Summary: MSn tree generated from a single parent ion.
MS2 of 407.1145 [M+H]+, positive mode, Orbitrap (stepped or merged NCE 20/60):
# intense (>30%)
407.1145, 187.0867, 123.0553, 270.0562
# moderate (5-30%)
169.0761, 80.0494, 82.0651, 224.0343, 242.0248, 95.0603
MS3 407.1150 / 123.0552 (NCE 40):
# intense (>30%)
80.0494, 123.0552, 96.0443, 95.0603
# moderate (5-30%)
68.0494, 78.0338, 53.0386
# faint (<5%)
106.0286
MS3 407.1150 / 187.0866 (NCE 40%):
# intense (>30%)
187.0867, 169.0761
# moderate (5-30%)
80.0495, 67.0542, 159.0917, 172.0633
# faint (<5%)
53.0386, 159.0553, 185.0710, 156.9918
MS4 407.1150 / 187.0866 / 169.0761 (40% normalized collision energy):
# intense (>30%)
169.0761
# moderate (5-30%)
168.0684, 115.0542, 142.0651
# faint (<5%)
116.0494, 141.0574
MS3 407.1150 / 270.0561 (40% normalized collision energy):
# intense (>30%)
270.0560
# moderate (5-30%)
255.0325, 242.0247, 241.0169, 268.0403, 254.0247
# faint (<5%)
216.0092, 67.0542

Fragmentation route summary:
C19H18F3N4OS+, minus C13H11F3N2S gives C6H7N2O+
C19H18F3N4OS+, minus C8H7F3N2S gives C11H11N2O+, minus H2O gives C11H9N2+
C19H18F3N4OS+, minus C6H7N3O gives C13H11F3NS+
Question: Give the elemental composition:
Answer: C19H17F3N4OS
Question: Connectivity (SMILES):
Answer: NC(=O)c1cnccc1N1CCC(c2nc3cc(C(F)(F)F)ccc3s2)CC1
